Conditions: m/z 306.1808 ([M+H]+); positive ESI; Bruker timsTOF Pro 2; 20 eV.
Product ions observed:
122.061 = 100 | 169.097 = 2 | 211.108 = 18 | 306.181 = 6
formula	C16H23N3O3
fragments	211.108 C10H15N2O3+, 122.061 C7H8NO+
smiles	CC(=O)N1CCOC2CCN(C(=O)c3c(C)ccn3C)CC21
name	1-[6-(1,3-dimethyl-1H-pyrrole-2-carbonyl)-octahydro-2H-pyrido[4,3-b][1,4]oxazin-4-yl]ethan-1-one
